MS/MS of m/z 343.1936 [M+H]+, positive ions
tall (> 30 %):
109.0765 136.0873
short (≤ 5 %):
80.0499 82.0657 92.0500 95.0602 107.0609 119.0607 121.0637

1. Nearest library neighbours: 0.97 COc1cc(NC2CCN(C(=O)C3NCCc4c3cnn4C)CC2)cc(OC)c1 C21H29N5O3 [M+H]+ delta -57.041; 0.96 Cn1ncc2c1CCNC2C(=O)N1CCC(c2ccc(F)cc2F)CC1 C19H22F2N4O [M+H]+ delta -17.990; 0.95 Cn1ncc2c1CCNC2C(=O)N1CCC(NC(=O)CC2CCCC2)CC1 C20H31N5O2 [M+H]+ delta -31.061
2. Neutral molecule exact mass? 342.1856
3. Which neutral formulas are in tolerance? C19H23FN4O (+2.1 ppm), C17H28FN2O2P (-2.7 ppm), C15H28F2O6 (+2.7 ppm), C15H31FO5S (-3.8 ppm); 42 CHNOPSFCl formulas within 10 ppm
4. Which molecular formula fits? C19H23FN4O
5. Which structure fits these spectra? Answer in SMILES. Cn1ncc2c1CCNC2C(=O)N1CCC(c2ccccc2F)CC1
6. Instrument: Bruker timsTOF Pro 2
7. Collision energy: 60 eV
8. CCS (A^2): 188.0
